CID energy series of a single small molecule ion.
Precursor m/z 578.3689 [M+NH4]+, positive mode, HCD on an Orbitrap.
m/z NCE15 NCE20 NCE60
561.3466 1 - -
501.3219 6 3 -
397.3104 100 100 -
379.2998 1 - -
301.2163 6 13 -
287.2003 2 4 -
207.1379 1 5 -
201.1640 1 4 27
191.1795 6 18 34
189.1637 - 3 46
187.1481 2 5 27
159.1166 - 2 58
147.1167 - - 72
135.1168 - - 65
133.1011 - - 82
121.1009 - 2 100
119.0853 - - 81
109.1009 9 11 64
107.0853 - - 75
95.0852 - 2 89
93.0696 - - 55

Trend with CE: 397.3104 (C27H41O2+) dominant early, 121.1009 (C9H13+) dominant late.
Formula	C32H48O8
Np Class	Terpenoids > Triterpenoids
Smiles	C1(OC(=O)CC(=O)O)CCC2(C)C(CCC3(C)C2CC(OC(C)=O)C2C(C4(C)CCC(=O)O4)CCC23C)C1(C)C
